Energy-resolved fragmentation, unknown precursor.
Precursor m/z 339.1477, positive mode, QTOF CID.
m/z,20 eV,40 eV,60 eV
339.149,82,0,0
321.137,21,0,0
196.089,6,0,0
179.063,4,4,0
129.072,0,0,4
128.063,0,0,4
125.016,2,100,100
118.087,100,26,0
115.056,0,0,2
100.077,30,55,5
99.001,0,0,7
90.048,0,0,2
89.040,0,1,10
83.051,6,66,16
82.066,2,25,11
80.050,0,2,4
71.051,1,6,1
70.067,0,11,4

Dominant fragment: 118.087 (C5H12NO2+) at low energy, 125.016 (C7H6Cl+) at high energy.
{"adduct": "[M+H]+", "fragments": "321.137 C17H22ClN2O2+, 125.016 C7H6Cl+, 118.087 C5H12NO2+, 100.077 C5H10NO+, 89.040 C7H5+, 83.051 C5H7O+, 82.066 C5H8N+, 70.067 C4H8N+", "formula": "C17H23ClN2O3", "smiles": "O=C(NCC1(O)CCOC1)NCC1(c2ccccc2Cl)CCC1", "name": "3-{[1-(2-chlorophenyl)cyclobutyl]methyl}-1-[(3-hydroxyoxolan-3-yl)methyl]urea"}
